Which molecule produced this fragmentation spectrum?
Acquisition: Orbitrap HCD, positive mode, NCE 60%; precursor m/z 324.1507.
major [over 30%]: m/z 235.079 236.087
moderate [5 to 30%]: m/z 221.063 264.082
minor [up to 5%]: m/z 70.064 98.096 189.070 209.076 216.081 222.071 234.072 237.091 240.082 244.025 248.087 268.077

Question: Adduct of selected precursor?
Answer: [M+H]+
Question: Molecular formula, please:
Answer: C19H18FN3O
Question: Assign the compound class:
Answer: Indoles and derivatives / Indoles
Question: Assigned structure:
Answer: CNCc1ccc(-c2[nH]c3cc(F)cc4c3c2CCNC4=O)cc1
Question: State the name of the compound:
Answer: Rucaparib
